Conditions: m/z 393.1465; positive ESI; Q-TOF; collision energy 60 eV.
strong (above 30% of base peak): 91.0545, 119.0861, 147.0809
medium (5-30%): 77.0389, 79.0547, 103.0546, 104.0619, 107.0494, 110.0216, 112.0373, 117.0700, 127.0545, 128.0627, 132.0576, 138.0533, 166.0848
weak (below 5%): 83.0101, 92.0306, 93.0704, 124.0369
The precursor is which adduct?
[M+H]+
Chemical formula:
C17H23F3N2O3S
Output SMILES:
O=S(=O)(CCc1ccc2c(c1)CCO2)NC1CCN(CC(F)(F)F)CC1
Identified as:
2-(2,3-dihydro-1-benzofuran-5-yl)-N-[1-(2,2,2-trifluoroethyl)piperidin-4-yl]ethane-1-sulfonamide
